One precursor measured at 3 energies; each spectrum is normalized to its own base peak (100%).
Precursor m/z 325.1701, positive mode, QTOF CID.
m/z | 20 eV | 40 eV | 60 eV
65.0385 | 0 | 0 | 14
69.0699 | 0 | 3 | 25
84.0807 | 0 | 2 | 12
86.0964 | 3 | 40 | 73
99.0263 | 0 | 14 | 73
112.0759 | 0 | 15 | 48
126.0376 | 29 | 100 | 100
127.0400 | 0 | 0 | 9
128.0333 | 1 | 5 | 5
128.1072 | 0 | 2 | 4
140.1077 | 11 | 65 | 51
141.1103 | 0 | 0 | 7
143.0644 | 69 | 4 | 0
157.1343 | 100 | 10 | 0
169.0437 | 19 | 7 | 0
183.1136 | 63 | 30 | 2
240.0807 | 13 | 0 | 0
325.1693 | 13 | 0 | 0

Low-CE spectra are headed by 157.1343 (C8H17N2O+); high-CE spectra are headed by 126.0376 (C6H8NS+).
Adduct	[M+H]+
Fragments	240.0807 C10H14N3O2S+, 183.1136 C9H15N2O2+, 169.0437 C7H9N2OS+, 157.1343 C8H17N2O+, 143.0644 C6H11N2S+, 140.1077 C8H14NO+, 126.0376 C6H8NS+, 112.0759 C6H10NO+
Formula	C15H24N4O2S
Name	3-[(5-ethyl-1,3-thiazol-2-yl)methyl]-1-[3-oxo-3-(piperidin-1-yl)propyl]urea
Smiles	CCc1cnc(CNC(=O)NCCC(=O)N2CCCCC2)s1
